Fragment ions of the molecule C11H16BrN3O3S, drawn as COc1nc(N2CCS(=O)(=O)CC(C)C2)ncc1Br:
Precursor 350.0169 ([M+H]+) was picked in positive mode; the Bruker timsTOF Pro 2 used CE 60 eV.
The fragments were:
+++, 30-100%: [186.952 [C5H4BrN2O+]; 215.978 [C6H7BrN3O+]; 227.977 [C7H7BrN3O+]; 241.992 [C8H9BrN3O+]]
++, 5-30%: [80.038 [C4H4N2+]; 110.049; 117.929; 158.955 [C4H4BrN2+]; 159.939; 159.964 [C4H5BrN2+]; 164.081 [C8H10N3O+]; 173.967 [C4H5BrN3+]; 188.968; 201.961 [C5H5BrN3O+]; 213.962 [C6H5BrN3O+]; 214.970; 239.978 [C8H7BrN3O+]; 240.984; 256.011; 270.023 [C10H13BrN3O+]]
